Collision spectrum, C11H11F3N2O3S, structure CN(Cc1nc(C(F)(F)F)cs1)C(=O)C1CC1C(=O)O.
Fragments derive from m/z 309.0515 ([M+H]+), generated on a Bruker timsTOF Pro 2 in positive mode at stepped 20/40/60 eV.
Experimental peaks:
strong (>30%): 113.0234 [C5H5O3+] 153.9937 165.9937 197.0358 291.0412 [C11H10F3N2O2S+]
medium (5-30%): 85.0286 [C4H5O2+] 122.0218 133.9873 [C4H2F2NS+] 263.0467 [C10H10F3N2OS+] 309.0517 [C11H12F3N2O3S+]
weak (<5%): 96.0059
